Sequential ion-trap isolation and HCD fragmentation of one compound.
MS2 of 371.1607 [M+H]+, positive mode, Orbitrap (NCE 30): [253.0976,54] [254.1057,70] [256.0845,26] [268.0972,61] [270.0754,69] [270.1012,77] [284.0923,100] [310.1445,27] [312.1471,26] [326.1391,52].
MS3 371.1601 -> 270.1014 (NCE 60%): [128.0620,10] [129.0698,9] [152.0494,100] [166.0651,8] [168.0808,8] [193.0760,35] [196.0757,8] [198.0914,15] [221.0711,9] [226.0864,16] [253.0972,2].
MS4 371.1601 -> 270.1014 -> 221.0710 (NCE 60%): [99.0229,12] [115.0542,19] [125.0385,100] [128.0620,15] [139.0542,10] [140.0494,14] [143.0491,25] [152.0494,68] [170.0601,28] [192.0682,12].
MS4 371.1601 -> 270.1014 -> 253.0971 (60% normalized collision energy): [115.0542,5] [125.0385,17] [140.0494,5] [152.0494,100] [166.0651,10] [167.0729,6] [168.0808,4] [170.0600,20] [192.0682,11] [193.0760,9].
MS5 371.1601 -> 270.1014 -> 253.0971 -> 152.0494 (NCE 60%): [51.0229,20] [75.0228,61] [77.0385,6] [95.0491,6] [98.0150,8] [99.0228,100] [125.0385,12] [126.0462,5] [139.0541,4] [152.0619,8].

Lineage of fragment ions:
C20H23N2O5+ -(C5H9O2)-> C15H14N2O3+ -(CH5O2)-> C14H9N2O+
C20H23N2O5+ -(C5H9O2)-> C15H14N2O3+ -(HO)-> C15H13N2O2+
{"formula": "C20H22N2O5", "smiles": "COC(=O)c1c(C)nc(C)c(C(=O)OCC(C)C)c1-c1ccccc1N=O", "name": "Dehydronitrosonisoldipine"}
